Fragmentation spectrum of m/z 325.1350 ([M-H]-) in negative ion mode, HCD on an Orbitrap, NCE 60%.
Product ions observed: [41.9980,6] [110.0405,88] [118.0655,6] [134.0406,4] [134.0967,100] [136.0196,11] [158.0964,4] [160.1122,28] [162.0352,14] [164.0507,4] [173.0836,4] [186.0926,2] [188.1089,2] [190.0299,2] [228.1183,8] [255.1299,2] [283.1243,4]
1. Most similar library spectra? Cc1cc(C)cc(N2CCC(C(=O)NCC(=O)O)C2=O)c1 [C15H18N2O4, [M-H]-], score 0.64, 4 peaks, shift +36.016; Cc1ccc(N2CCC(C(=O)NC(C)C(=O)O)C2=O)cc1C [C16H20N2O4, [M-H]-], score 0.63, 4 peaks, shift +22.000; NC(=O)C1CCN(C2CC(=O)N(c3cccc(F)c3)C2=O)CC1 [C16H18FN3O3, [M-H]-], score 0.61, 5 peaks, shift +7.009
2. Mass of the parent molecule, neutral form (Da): 326.1431
3. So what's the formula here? C19H19FN2O2
4. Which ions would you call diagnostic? 41.9980 = cyanate
5. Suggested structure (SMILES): CC(C)c1ccc(NC2CC(=O)N(c3ccc(F)cc3)C2=O)cc1
